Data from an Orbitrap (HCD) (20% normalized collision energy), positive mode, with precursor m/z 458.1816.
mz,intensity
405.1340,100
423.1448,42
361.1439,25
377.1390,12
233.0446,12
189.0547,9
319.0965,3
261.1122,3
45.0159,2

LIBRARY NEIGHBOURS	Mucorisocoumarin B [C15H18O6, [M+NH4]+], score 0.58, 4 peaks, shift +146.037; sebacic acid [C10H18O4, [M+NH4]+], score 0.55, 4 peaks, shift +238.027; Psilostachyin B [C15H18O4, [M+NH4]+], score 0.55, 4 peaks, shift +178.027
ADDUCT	[M+NH4]+
NEUTRAL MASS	440.1471
CANDIDATE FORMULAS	C20H35Cl2O2PS (+1.2 ppm), C24H24O8 (+1.5 ppm), C14H30F2N2O7S2 (+3.5 ppm), C18H25N4O7P (+3.8 ppm), C16H29Cl2F3N2O4 (+4.8 ppm); 128 CHNOPSFCl formulas within 5 ppm
FORMULA	C24H24O8
PRECURSOR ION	C24H28NO8+
FRAGMENTS	423.1448 C24H23O7+, 405.1340 C24H21O6+, 361.1439 C23H21O4+
RDBE	13
NP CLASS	Polyketides / Aromatic polyketides
SMILES	CC=C(C)c1cc(OC)c(C)c2c1Oc1c(CO)c(O)cc(C(C)=CC(=O)O)c1C(=O)O2
NAME	Auranticin A
REPORTED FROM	Pycnidiophora aurantiaca
